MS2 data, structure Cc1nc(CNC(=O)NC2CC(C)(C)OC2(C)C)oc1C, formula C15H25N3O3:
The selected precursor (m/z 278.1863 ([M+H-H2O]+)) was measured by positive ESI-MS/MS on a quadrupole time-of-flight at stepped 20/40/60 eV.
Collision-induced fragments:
(67.0546 7) <C5H7+>
(70.0662 2) <C4H8N+>
(108.0797 2) <C7H10N+>
(109.1014 26) <C8H13+>
(110.0601 100) <C6H8NO+>
(112.1125 3) <C7H14N+>
(126.1281 19) <C8H16N+>
(127.0875 18) <C6H11N2O+>
(153.0670 29) <C7H9N2O2+>
(170.0948 3)
(278.1866 11) <C15H24N3O2+>
Ion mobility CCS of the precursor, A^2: 166.7
